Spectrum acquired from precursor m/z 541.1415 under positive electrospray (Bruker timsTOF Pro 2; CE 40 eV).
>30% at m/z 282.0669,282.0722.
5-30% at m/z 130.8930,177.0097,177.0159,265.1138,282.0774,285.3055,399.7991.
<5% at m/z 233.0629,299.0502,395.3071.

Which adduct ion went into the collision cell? [2M+Na]+
Proposed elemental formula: C10H11F2N3O3
Output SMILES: O=C(O)c1cc(NC(=O)C2(C(F)F)CCC2)n[nH]1
